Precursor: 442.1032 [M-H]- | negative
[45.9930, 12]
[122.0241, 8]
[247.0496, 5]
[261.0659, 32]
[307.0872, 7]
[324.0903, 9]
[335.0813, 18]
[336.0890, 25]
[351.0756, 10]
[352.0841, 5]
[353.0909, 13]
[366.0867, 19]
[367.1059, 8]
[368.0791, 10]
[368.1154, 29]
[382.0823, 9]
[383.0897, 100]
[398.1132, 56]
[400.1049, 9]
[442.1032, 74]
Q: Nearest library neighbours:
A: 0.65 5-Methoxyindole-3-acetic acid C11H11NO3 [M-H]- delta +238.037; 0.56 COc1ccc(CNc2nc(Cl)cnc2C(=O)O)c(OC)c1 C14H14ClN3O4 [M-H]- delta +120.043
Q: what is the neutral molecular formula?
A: C24H17N3O6
Q: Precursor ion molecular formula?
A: C24H16N3O6-
Q: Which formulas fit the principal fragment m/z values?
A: 398.1132 C23H16N3O4-, 368.1154 C23H16N2O3-, 366.0867 C22H12N3O3-, 335.0813 C22H11N2O2-, 261.0659 C16H9N2O2-
Q: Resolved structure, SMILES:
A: COc1ccc2nc(C=Cc3cccc([N+](=O)[O-])c3)n(-c3ccc(C(=O)O)cc3)c(=O)c2c1
Q: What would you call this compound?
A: QNZ46
Q: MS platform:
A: Orbitrap ID-X
Q: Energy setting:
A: stepped or merged NCE 20/30/60
